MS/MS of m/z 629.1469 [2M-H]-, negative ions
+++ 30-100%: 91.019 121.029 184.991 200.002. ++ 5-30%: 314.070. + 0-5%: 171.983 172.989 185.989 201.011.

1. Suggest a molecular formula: C13H17NO6S
2. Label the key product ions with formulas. 200.002 C7H6NO4S-, 184.991 C7H5O4S-, 121.029 C7H5O2-
3. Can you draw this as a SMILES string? CC(C)CC(NS(=O)(=O)c1cccc2c1OCO2)C(=O)O
4. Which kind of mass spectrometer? Bruker timsTOF Pro 2
5. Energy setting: 60 eV
6. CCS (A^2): 229.4
